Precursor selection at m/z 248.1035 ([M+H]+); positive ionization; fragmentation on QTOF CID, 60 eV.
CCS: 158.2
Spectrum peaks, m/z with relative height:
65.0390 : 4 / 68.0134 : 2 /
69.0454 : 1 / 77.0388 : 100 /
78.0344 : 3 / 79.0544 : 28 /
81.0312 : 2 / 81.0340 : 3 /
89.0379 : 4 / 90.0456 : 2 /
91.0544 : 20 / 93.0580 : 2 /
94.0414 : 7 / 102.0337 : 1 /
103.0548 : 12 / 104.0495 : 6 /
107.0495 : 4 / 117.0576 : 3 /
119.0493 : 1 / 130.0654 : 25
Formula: C12H13N3O3
Groups: amide, furan
Smiles: CNC(=O)Cc1noc(C2CC2c2ccco2)n1
